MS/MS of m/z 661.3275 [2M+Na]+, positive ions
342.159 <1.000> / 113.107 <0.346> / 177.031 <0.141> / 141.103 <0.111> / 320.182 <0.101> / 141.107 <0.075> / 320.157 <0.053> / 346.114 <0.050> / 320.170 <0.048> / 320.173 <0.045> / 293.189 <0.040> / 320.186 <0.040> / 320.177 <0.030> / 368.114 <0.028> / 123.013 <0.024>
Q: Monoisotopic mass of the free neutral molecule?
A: 319.1696
Q: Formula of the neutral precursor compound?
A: C17H22FN3O2
Q: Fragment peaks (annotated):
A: 342.159 C17H22FN3NaO2+, 141.103 C7H13N2O+, 113.107 C6H13N2+
Q: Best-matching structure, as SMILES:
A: c1ccc(F)cc1CCCNC(=O)N1CCN(C2CC2)C(=O)C1
Q: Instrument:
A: Bruker timsTOF Pro 2
Q: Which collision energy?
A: 40 eV
Q: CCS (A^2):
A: 245.1
